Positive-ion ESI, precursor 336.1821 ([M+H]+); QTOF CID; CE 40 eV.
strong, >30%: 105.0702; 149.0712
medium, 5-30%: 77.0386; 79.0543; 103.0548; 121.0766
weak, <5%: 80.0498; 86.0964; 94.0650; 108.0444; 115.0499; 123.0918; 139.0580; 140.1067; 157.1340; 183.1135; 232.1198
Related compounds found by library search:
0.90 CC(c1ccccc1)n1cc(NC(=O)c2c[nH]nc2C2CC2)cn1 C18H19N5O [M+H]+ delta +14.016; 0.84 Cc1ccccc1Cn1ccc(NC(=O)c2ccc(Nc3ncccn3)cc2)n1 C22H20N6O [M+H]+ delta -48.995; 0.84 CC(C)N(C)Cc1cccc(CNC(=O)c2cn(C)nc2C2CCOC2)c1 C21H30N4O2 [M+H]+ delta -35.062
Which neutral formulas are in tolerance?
C19H21N5O (+0.6 ppm), C16H30FNOS2 (-1.4 ppm), C11H25N7O3S (+2.6 ppm), C18H25NO5 (+4.6 ppm); 29 CHNOPSFCl formulas within 10 ppm
What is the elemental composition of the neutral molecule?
C19H21N5O
What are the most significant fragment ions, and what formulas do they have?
149.0712 C8H9N2O+, 121.0766 C7H9N2+, 105.0702 C8H9+, 103.0548 C8H7+, 79.0543 C6H7+
2D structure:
CC(c1ccccc1)n1cc(NC(=O)c2cn(C)nc2C2CC2)cn1
Molecule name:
3-cyclopropyl-1-methyl-N-[1-(1-phenylethyl)-1H-pyrazol-4-yl]-1H-pyrazole-4-carboxamide
